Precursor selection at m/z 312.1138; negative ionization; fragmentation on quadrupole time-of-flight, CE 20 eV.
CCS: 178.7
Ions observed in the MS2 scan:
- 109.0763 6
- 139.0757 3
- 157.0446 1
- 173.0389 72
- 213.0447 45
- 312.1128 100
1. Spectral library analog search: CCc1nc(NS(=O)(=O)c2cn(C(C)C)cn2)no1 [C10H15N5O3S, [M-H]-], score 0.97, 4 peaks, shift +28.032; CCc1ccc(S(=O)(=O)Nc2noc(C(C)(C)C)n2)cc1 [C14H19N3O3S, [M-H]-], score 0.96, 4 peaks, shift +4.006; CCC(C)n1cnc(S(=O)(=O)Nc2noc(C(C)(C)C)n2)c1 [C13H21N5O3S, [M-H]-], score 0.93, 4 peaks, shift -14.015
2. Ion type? [M-H]-
3. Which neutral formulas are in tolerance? C12H19N5O3S (+0.7 ppm), C10H21F2N5S2 (+1.4 ppm), C11H21ClFN3O4 (+2.0 ppm), C15H15F4N3 (+2.8 ppm), C14H20ClN3O3 (+5.6 ppm); 36 CHNOPSFCl formulas within 10 ppm
4. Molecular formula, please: C12H19N5O3S
5. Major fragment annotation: 173.0389 C6H9N2O2S-; 109.0763 C6H9N2-
6. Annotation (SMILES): c1nn(C(C)C)cc1S(=O)(=O)Nc1noc(C(C)(C)C)n1
